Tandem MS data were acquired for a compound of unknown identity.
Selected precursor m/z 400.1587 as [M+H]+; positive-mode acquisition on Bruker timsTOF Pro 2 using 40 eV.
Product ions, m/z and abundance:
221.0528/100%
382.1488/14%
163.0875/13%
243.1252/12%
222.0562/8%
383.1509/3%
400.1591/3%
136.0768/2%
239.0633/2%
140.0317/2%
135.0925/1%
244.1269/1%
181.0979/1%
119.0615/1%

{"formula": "C20H19F2N5O2", "smiles": "n1(-c2c(F)cccc2F)cc(C)c(C(=O)Nc2ccc(N3CCOCC3)cn2)n1", "name": "1-(2,6-difluorophenyl)-4-methyl-N-[5-(morpholin-4-yl)pyridin-2-yl]-1H-pyrazole-3-carboxamide"}
